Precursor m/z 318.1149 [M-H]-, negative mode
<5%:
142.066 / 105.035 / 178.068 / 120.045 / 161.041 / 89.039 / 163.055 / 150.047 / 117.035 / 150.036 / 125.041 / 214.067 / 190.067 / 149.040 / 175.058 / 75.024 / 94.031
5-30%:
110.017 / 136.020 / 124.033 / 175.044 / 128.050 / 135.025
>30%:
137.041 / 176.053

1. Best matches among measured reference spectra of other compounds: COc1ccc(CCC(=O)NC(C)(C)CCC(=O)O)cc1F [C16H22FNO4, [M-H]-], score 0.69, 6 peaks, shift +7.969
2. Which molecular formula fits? C17H18FNO4
3. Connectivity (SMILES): COc1ccc(C2CCCN2Cc2ccoc2C(=O)O)cc1F
4. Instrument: Bruker timsTOF Pro 2
5. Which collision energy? 60 eV
6. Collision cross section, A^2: 175.6
